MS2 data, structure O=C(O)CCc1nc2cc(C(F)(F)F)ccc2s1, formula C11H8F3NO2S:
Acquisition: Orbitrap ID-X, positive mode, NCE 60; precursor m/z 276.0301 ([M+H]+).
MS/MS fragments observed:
- 230.024 / 1.00 C10H7F3NS+
- 176.998 / 0.61
- 216.009 / 0.49 C9H5F3NS+
- 156.992 / 0.20
- 196.003 / 0.18 C9H4F2NS+
- 210.018 / 0.17 C10H6F2NS+
- 204.009 / 0.15 C8H5F3NS+
- 44.979 / 0.09
